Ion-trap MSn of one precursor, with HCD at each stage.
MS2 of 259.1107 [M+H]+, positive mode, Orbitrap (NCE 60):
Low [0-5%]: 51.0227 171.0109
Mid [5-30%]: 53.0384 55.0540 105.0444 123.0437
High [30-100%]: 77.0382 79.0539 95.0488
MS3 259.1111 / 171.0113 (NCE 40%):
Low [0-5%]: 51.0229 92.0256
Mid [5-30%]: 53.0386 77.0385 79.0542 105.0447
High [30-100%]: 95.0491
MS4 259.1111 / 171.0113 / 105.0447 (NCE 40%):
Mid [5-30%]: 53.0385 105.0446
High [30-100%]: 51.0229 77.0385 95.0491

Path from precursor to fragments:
C11H19N2O3S+, minus C4H12N2 gives C7H7O3S+
Formula: C11H18N2O3S
Smiles: O(C)c1ccccc1S(=O)(=O)NCCC(C)N
